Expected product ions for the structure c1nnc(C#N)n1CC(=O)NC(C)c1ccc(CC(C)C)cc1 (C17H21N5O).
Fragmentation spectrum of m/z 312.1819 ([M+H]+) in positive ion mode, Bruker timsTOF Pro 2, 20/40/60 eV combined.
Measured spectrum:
91.0552 (0.07) / 105.0708 (0.08) / 117.0708 (0.06) / 119.0864 (0.21) / 152.0574 (0.03) / 161.1337 (1.00) / 178.0733 (0.03) / 312.1828 (0.14)
Ion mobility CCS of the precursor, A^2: 190.7
